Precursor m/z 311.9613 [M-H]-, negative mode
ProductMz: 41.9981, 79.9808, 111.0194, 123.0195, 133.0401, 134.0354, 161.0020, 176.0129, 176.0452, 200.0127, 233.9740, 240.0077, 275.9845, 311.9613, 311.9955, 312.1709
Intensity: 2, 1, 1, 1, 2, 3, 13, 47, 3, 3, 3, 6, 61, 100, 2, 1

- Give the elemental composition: C8H9Cl2N3O4S
- Main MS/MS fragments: 275.9845 C8H7ClN3O4S-; 240.0077 C8H6N3O4S-; 176.0129 C4H6N3O3S-; 161.0020 C4H5N2O3S-
- Putative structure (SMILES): Cc1onc(N)c1S(=O)(=O)NC(=O)C1CC1(Cl)Cl
- Instrument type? Orbitrap ID-X
- Which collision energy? NCE 20%
